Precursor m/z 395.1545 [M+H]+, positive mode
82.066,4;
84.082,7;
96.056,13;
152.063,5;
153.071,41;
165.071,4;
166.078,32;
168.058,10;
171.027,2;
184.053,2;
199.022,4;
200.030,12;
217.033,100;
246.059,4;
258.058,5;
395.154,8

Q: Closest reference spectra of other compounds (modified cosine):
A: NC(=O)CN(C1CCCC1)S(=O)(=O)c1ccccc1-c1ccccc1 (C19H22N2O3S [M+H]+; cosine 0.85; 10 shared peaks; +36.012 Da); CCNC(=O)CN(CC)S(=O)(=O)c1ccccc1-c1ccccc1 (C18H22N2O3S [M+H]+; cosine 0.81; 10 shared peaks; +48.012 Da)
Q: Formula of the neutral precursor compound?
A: C21H22N4O2S
Q: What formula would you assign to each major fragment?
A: 217.033 C12H9O2S+, 153.071 C12H9+, 96.056 C4H6N3+
Q: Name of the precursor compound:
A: N-(1-{[1,1'-biphenyl]-2-sulfonyl}piperidin-4-yl)pyridazin-3-amine
Q: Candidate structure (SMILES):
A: O=S(=O)(c1ccccc1-c1ccccc1)N1CCC(Nc2cccnn2)CC1
Q: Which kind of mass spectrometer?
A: Bruker timsTOF Pro 2
Q: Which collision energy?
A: 40 eV
Q: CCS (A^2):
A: 188.8
